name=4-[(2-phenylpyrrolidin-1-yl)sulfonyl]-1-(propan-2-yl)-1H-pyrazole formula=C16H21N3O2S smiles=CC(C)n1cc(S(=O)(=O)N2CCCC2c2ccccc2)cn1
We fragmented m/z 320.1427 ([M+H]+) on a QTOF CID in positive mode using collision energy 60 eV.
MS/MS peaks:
70.0657 3 C4H8N+
83.0246 6
91.0547 100 C7H7+
103.0552 6 C8H7+
115.0549 17 C9H7+
116.0626 26 C9H8+
127.0549 3 C10H7+
128.0631 10 C10H8+
129.0705 15 C10H9+
130.9920 47 C3H3N2O2S+
131.0864 14 C10H11+
146.0974 5 C10H12N+
